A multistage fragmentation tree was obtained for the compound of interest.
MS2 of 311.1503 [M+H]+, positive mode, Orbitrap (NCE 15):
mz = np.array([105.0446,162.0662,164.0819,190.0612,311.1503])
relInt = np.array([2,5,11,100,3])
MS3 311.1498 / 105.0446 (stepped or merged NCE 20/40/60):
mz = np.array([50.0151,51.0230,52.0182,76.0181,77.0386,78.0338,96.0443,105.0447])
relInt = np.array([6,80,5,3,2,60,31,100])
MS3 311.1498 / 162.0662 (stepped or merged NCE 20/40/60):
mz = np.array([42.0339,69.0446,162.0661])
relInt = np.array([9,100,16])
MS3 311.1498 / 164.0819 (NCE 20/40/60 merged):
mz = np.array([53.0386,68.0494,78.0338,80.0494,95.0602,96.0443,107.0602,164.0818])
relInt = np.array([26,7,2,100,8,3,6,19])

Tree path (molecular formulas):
C17H19N4O2+, minus C11H14N2O2 gives C6H5N2+
C17H19N4O2+, minus C9H11NO gives C8H8N3O+
C17H19N4O2+, minus C9H9NO gives C8H10N3O+
FORMULA: C17H18N4O2
SMILES: CCc1ccccc1NC(=O)c1cccn1Cc1noc(C)n1
